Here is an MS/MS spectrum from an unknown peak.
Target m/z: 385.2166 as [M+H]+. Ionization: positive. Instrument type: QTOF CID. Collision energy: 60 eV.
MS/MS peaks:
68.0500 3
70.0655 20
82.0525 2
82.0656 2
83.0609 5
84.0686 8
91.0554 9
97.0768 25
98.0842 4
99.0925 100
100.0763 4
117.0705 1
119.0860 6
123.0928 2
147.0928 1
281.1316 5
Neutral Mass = 384.2083
Precursor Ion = C19H33N2O4S+
Fragments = 99.0925 C5H11N2+; 97.0768 C5H9N2+; 91.0554 C7H7+; 84.0686 C4H8N2+; 70.0655 C4H8N+
Diagnostic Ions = 91.0554 = benzyl/tropylium
Formula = C19H32N2O4S
Rdbe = 5
Groups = alcohol; tertiary amine; sulfonamide; benzene ring; piperazine
Smiles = CCCc1ccc(S(=O)(=O)N2CCN(CC(O)COC(C)C)CC2)cc1
